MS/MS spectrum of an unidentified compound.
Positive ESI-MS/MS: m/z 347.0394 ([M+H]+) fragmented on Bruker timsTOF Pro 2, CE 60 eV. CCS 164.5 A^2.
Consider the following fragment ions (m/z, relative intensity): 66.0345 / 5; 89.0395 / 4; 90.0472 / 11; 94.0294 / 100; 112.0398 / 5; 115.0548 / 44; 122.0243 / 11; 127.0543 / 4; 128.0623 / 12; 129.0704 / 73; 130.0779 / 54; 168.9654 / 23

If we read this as [M+H]+, the neutral should be 347.0394 - 1.0073 = 346.0321 Da.
Elemental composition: C16H15BrN2O2, +1.3 ppm, RDBE 10.
Key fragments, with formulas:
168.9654 C7H6Br+, loss of C9H10N2O2
130.0779 C10H10+, loss of C6H6BrN2O2
129.0704 C10H9+, loss of C6H7BrN2O2
128.0623 C10H8+, loss of C6H8BrN2O2
122.0243 C6H4NO2+, loss of C10H12BrN
115.0548 C9H7+, loss of C7H9BrN2O2
94.0294 C5H4NO+, loss of C11H12BrNO
90.0472 C7H6+, loss of C9H10BrN2O2
66.0345 C4H4N+, loss of C12H12BrNO2
Likely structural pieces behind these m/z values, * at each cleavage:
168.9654 *Cc1ccc(Br)cc1
122.0243 *C(=O)c1ncccc1O
94.0294 *c1ncccc1O
90.0472 *Cc1ccc(*)cc1
Verdict: N1(C(=O)c2ncccc2O)CC(Cc2ccc(Br)cc2)C1 (formula C16H15BrN2O2).
